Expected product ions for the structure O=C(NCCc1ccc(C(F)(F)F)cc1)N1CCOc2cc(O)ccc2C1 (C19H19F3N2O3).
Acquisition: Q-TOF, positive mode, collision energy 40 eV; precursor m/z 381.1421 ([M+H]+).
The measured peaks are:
123.045:999 259.106:754 166.087:711 149.061:428 137.060:347 121.066:276 173.058:138 153.052:83 109.066:63 133.047:46 107.050:44 91.055:28
